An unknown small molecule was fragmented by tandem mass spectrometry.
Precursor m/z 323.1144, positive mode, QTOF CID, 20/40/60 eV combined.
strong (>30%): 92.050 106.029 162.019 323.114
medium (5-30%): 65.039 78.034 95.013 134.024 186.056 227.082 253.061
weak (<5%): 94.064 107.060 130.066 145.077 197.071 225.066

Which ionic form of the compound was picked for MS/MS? [M+H]+
Neutral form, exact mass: 322.1066
Which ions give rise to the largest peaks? 253.061 C14H9N2O3+; 162.019 C8H4NO3+; 106.029 C6H4NO+; 92.050 C6H6N+; 78.034 C5H4N+
Give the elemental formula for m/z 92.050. C6H6N+
Formula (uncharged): C17H14N4O3
What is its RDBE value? 13
Annotation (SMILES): N#CCCN(Cc1cccnc1)C(=O)c1ncoc1-c1ccco1
Name: N-(2-cyanoethyl)-5-(furan-2-yl)-N-[(pyridin-3-yl)methyl]-1,3-oxazole-4-carboxamide
